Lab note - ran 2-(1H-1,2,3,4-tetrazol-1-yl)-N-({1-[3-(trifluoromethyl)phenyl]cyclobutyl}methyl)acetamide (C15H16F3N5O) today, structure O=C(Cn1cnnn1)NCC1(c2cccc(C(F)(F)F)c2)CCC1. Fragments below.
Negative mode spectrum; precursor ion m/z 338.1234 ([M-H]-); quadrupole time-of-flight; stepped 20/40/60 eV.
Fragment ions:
>30%: [310.1181]
5-30%: [110.0366, 171.0430, 199.0740, 200.0703, 282.0866]
<5%: [145.0273, 159.0620]
CCS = 177.7
